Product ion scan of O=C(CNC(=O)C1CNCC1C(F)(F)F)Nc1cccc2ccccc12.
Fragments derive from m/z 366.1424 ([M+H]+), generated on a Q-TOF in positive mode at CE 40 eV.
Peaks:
- W, 0-5%: 98.040 [C5H5FN+] 137.021 [C5H4F3O+] 146.041 [C6H6F2NO+]
- M, 5-30%: 138.053 [C5H7F3N+] 144.081 [C10H10N+] 156.081 [C11H10N+] 195.074 [C7H10F3N2O+]
- S, 30-100%: 166.048 [C6H7F3NO+]
